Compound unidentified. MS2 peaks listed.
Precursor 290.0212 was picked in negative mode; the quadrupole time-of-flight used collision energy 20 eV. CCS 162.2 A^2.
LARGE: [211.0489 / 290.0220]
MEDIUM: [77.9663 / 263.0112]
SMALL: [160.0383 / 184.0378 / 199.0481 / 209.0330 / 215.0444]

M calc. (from [M-H]-): 290.0212 + 1.0073 = 291.0285 Da
Of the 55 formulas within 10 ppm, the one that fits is C10H8F3N3O2S (-1.6 ppm, RDBE 7).
Annotated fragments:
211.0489 C10H6F3N2-, loss of HNO2S
77.9663 NO2S-, loss of C10H7F3N2
Here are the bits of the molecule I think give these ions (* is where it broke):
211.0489 *c1cnn(-c2cccc(C(F)(F)F)c2)c1
77.9663 *S(N)(=O)=O
Verdict: 1-[3-(trifluoromethyl)phenyl]-1H-pyrazole-4-sulfonamide, formula C10H8F3N3O2S, SMILES NS(=O)(=O)c1cnn(-c2cccc(C(F)(F)F)c2)c1.
